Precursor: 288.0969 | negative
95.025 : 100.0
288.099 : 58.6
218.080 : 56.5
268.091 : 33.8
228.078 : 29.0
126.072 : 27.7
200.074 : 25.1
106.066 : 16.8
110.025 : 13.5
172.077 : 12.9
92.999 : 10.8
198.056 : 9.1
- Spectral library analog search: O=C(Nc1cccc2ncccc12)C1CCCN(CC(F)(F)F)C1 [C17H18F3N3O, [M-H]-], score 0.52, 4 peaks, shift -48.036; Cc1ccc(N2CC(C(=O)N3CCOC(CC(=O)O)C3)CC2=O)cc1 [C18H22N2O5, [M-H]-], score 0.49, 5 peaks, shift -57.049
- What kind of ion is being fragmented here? [M-H]-
- Which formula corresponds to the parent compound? C12H14F3N3O2
- Major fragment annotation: 268.091 C12H12F2N3O2-; 228.078 C12H10N3O2-; 126.072 C7H9FN-; 106.066 C7H8N-; 95.025 C4H3N2O-
- List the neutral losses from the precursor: FH (hydrogen fluoride) to 268.091
- Proposed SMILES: C1CC(C(F)(F)F)C(C)(C)N1C(=O)c1ccc(=O)[nH]n1
- Instrument: Bruker timsTOF Pro 2
- Collision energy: 40 eV
- CCS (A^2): 162.7
